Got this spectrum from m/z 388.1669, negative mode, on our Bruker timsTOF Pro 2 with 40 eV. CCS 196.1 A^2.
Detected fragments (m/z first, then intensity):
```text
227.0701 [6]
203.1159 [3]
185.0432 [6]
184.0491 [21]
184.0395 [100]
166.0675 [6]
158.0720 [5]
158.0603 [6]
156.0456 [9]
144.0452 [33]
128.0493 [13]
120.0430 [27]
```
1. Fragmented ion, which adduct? [M-H]-
2. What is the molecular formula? C23H23N3O3
3. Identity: 1-[2-(4-benzoyl-1,4-diazepan-1-yl)-2-oxoethyl]-1,4-dihydroquinolin-4-one
4. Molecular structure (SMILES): O=C(Cn1ccc(=O)c2ccccc21)N1CCCN(C(=O)c2ccccc2)CC1
